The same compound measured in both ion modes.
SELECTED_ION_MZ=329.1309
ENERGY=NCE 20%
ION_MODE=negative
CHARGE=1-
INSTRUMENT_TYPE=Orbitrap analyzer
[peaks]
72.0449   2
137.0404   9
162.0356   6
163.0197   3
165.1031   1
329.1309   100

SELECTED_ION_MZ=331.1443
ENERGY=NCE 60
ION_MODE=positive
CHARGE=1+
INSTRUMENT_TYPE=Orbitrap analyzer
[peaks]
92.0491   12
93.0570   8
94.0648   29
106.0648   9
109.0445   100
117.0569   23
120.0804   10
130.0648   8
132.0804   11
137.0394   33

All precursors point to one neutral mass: 330.1382 from 329.1309 as [M-H]-, 330.1370 from 331.1443 as [M+H]+.
{"formula": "C18H19FN2O3", "fragments": "from the [M-H]- precursor, 163.0197 C9H4FO2-; 162.0356 C9H5FNO-; 137.0404 C8H6FO-", "smiles": "c12ccc(F)cc1CC(C(=O)NCC(CO)Cc1cccnc1)O2"}
